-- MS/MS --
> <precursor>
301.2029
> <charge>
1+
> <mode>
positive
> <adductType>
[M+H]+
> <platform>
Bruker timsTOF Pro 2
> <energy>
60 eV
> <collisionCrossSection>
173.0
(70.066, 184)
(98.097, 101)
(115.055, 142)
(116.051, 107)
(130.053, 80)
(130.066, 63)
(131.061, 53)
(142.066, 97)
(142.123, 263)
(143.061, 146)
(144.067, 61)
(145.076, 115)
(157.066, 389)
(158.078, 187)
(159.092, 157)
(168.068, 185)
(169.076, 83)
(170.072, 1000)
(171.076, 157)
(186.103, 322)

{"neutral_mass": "300.1950", "precursor_ion": "C17H25N4O+", "fragments": "186.103 C11H12N3+, 170.072 C10H8N3+, 142.123 C8H16NO+", "formula": "C17H24N4O", "rdbe": "8", "groups": "tertiary amine; benzene ring; morpholine; pyrimidine", "smiles": "Cc1cccc2ncnc(NCCN3CCOC(C)(C)C3)c12"}
